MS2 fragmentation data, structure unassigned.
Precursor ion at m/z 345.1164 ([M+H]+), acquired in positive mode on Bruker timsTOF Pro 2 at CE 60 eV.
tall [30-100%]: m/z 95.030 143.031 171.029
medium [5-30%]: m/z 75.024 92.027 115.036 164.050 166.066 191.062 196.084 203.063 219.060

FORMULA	C17H14F2N4O2
SMILES	Cn1cnc(-c2cccc(NC(=O)c3cccc(OC(F)F)c3)c2)n1
NAME	3-(difluoromethoxy)-N-[3-(1-methyl-1H-1,2,4-triazol-3-yl)phenyl]benzamide
